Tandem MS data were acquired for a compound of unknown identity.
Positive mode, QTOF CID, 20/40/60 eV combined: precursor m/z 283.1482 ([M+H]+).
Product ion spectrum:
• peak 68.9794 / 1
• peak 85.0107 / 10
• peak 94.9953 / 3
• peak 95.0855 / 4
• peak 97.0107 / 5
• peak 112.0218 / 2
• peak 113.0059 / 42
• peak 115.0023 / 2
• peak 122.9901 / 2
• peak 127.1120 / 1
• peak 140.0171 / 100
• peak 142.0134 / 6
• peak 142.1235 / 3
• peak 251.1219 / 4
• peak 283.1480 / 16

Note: [M+H]+ assumed; M = 283.1482 - 1.0073 = 282.1409 Da.
Accurate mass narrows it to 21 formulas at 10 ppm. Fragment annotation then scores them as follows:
C11H23FN2O3S -1.5 ppm, 9%
C14H22N2O2S +2.6 ppm, 96%
C9H23ClN6S +5.6 ppm, 84%
C7H19FN8OS +8.0 ppm, 35%
Second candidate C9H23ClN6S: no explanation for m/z 251.1219. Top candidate C14H22N2O2S: C13H19N2OS+.
The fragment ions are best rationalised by C14H22N2O2S (delta +2.6 ppm, RDBE 5).
What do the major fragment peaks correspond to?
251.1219 C13H19N2OS+, loss of methanol (CH4O)
140.0171 C6H6NOS+, loss of C8H17NO
113.0059 C5H5OS+, loss of C9H18N2O
97.0107 C5H5S+, loss of C9H18N2O2
95.0855 C7H11+, loss of C7H12N2O2S
94.9953 C5H3S+, loss of C9H20N2O2
85.0107 C4H5S+, loss of C10H18N2O2
Substructure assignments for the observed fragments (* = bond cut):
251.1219 *C1CCCCCC1NCc1cc(C(N)=O)cs1
140.0171 *Cc1cc(C(N)=O)cs1
113.0059 *C(=O)c1csc(*)c1
97.0107 *Cc1cc(*)cs1
Output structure COC1CCCCCC1NCc1cc(C(N)=O)cs1, formula C14H22N2O2S.
